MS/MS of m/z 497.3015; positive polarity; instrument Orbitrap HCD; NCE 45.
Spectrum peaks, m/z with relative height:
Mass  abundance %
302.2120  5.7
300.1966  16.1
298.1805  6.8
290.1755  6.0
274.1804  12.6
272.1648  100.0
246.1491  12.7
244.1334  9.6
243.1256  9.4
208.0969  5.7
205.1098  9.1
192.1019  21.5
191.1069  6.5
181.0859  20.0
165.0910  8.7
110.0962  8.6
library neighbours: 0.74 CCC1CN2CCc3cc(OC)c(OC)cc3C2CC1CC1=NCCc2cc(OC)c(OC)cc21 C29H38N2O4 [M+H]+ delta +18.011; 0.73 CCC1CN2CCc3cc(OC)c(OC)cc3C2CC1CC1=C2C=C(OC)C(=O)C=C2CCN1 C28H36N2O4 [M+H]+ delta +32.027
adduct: [M+H]+
neutral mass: 496.2937
formula: C29H40N2O5
fragments: 300.1966 C19H26NO2+, 274.1804 C17H24NO2+, 272.1648 C17H22NO2+, 246.1491 C15H20NO2+, 192.1019 C11H14NO2+
class: Emetine alkaloids
groups: methoxy, secondary amine, benzene ring, piperidine
smiles: CCC1C[N+]2([O-])CCc3cc(OC)c(OC)cc3C2CC1CC1NCCc2cc(OC)c(OC)cc21
name: challenge-213
